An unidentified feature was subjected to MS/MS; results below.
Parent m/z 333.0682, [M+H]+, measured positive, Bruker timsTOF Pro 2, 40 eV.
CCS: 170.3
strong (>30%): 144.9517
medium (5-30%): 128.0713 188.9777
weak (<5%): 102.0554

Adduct [M+H]+ -> M = 333.0682 - 1.0073 = 332.0609 Da
Note: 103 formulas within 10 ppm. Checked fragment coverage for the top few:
C11H16N4O4S2 -1.1 ppm, 93%
C12H15ClFN4O2P +1.2 ppm, 100%
C10H14FN6O2PS -3.4 ppm, 100%
C13H17ClN2O4S +3.5 ppm, 100%
C11H14ClFN6OS -4.0 ppm, 100%
Parsimony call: C13H17ClN2O4S (+3.5 ppm, RDBE 6) beats C12H15ClFN4O2P, which covers the fragments equally but needs more heteroatom kinds.
Can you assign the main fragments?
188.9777 C7H6ClO2S+, loss of C6H12N2O2
144.9517 C5H2ClOS+, loss of C8H16N2O3
128.0713 C6H10NO2+, loss of C7H8ClNO2S
Verdict: CN(CC(=O)O)CC1CN(C(=O)c2ccc(Cl)s2)CCO1 (formula C13H17ClN2O4S).
